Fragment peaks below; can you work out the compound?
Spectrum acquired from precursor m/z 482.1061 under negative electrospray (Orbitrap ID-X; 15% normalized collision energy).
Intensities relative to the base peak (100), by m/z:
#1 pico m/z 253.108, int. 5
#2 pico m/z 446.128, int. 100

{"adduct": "[M+Cl]-", "neutral_mass": "447.1365", "precursor_ion": "C23H21ClN5O3S-", "fragments": "446.128 C23H20N5O3S-", "neutral_losses": "ClH (hydrogen chloride) to 446.128", "formula": "C23H21N5O3S", "rdbe": "16", "class": "Piperazines", "groups": "benzene ring; piperazine; furan; pyrimidine", "smiles": "S=C(NCc1ccc2c(c1)OCO2)N1CCN(c2ncnc3c2oc2ccccc23)CC1", "name": "Amuvatinib"}
